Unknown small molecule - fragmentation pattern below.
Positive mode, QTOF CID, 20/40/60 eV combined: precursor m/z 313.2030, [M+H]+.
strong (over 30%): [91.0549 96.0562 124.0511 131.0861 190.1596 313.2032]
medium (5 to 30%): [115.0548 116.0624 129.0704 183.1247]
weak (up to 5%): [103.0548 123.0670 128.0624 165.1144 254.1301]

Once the [M+H]+ adduct is accounted for, M = 313.2030 - 1.0073 = 312.1957 Da.
20 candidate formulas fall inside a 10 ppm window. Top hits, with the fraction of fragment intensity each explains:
C15H25FN4O2 -1.4 ppm, 96%
C18H24N4O +2.3 ppm, 100%
C15H28N4OS -8.5 ppm, 96%
Record: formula C18H24N4O; mass accuracy +2.3 ppm; RDBE 9; chosen by fragment support.
Proposed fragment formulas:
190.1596 C13H20N+, loss of C5H5N3O
183.1247 C8H15N4O+, loss of C10H10
131.0861 C10H11+, loss of C8H14N4O
129.0704 C10H9+, loss of C8H16N4O
124.0511 C5H6N3O+, loss of C13H19N
116.0624 C9H8+, loss of C9H17N4O
115.0548 C9H7+, loss of C9H18N4O
96.0562 C4H6N3+, loss of C14H19NO
91.0549 C7H7+, loss of C11H18N4O; benzyl/tropylium
Formula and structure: C18H24N4O; CCCN(C(=O)CCc1nnc[nH]1)C1CCc2ccccc2C1
